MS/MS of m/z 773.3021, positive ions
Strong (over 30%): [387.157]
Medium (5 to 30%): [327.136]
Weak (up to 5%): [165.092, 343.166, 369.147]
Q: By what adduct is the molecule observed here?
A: [2M+H]+
Q: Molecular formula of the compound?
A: C20H22N2O6
Q: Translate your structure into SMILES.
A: COc1cc2c(cc1OC)C(CC(=O)O)N(C(=O)c1cccc(=O)n1C)CC2
Q: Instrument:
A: Bruker timsTOF Pro 2
Q: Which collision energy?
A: stepped 20/40/60 eV
Q: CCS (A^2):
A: 278.1
